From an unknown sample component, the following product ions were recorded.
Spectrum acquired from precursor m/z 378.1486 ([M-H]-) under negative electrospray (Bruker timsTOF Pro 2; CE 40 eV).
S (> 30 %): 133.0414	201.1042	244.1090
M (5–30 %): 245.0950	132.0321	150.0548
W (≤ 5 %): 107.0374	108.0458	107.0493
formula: C21H21N3O4
smiles: NC(=O)C(OC(=O)C1CCN(c2nc3ccccc3o2)CC1)c1ccccc1
